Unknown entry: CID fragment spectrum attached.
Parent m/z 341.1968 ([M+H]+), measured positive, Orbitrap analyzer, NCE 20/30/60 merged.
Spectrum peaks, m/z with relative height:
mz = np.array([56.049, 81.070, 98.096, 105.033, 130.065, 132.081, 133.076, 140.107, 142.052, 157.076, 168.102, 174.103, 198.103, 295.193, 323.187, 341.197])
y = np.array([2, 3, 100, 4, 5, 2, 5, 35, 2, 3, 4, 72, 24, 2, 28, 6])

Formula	C19H24N4O2
Groups	amide; benzene ring; pyrazole
Smiles	CC(=O)NC1(C(=O)Nc2cc(C)n(-c3ccccc3)n2)CCCCC1
